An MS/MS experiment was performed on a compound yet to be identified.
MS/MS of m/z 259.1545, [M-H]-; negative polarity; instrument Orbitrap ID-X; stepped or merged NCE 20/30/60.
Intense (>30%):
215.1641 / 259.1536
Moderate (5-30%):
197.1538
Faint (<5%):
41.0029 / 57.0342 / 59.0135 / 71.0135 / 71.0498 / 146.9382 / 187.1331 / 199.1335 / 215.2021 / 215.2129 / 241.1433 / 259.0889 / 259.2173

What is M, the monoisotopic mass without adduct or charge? 260.1624. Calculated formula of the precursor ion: C13H23O5-. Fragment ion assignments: 215.1641 C12H23O3-, 197.1538 C12H21O2-, 71.0498 C4H7O-. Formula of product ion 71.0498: C4H7O-. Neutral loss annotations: CO2 (carbon dioxide) to 215.1641. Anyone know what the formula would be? C13H24O5. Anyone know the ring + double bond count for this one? 2. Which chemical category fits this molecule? Medium-chain hydroxy acids and derivatives. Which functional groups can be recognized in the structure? carboxylic acid, alcohol. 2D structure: CC(O)CCCCCCC(CCC(=O)O)C(=O)O.
